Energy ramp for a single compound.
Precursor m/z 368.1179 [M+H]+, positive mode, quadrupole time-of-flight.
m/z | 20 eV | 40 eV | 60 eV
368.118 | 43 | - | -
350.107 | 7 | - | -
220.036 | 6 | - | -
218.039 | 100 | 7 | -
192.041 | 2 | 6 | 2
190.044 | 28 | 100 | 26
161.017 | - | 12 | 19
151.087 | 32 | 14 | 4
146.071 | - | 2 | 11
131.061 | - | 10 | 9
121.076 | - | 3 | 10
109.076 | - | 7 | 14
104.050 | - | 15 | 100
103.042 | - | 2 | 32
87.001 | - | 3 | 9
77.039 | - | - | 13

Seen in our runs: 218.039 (C10H8N3OS+) tops the low-energy scan, 104.050 (C7H6N+) tops the high-energy scan.
- Label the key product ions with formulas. 218.039 C10H8N3OS+, 190.044 C9H8N3S+, 161.017 C8H5N2S+, 151.087 C8H11N2O+, 146.071 C8H8N3+, 121.076 C7H9N2+, 109.076 C6H9N2+, 104.050 C7H6N+
- What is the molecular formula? C18H17N5O2S
- Write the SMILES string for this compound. CC(=O)Nc1ccc(NC(=O)CSc2nnc(-c3ccccc3)[nH]2)cc1
